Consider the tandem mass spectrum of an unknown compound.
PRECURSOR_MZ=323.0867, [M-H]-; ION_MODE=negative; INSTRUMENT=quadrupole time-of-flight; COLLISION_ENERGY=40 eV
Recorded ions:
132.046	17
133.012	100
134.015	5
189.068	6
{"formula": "C18H16N2O2S", "smiles": "CNC(=O)c1ccc(C)c(NC(=O)c2csc3ccccc23)c1"}
